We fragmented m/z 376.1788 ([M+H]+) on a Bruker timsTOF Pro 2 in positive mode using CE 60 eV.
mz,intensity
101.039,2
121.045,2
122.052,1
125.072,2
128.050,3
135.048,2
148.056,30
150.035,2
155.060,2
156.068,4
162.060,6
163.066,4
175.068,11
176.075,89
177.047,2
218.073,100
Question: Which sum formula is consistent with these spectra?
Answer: C18H22FN5O3
Question: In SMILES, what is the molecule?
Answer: COCC(=O)N1CCN(C(=O)NCc2ccc(-n3ccnc3)c(F)c2)CC1
Question: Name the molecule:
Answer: N-{[3-fluoro-4-(1H-imidazol-1-yl)phenyl]methyl}-4-(2-methoxyacetyl)piperazine-1-carboxamide
